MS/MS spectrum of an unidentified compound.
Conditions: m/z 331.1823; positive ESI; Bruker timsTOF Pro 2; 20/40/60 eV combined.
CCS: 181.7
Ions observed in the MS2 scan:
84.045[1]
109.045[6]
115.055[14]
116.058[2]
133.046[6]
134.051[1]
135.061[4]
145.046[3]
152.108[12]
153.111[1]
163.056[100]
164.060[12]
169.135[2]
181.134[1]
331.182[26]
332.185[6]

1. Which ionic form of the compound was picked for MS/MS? [M+H]+
2. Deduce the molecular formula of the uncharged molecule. C19H23FN2O2
3. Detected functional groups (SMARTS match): amide, secondary amine, benzene ring, piperidine, furan, aryl fluoride
4. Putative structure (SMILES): Cc1c(CNC(=O)C2CC2C2CCNCC2)oc2ccc(F)cc12
